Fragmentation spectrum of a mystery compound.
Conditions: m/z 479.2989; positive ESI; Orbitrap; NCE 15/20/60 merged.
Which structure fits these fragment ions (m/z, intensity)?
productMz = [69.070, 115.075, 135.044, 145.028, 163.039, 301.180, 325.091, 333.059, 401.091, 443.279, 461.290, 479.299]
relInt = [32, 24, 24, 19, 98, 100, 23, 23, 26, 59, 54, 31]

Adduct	[M+H-H2O]+
Formula	C27H44O8
Np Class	Terpenoids / Steroids
Smiles	CC(O)(CO)CCC(O)C(C)(O)C1CCC2(O)C3=CC(=O)C4CC(O)C(O)CC4(C)C3CCC12C
